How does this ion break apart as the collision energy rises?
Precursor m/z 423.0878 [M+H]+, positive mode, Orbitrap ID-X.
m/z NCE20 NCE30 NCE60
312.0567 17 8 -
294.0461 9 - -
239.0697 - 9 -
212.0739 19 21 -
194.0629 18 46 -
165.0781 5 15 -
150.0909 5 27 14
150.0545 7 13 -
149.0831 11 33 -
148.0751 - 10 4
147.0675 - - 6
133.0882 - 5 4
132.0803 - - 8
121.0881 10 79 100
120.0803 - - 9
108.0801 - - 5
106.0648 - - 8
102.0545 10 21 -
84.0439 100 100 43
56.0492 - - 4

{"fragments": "212.0739 C10H14NO2S+; 194.0629 C10H12NOS+; 102.0545 C4H8NO2+; 84.0439 C4H6NO+", "formula": "C15H22N2O8S2", "smiles": "Cc1ccc(S(=O)(=O)NC(CCC(=O)O)C(=O)O)c(C)c1N(C)S(C)(=O)=O"}
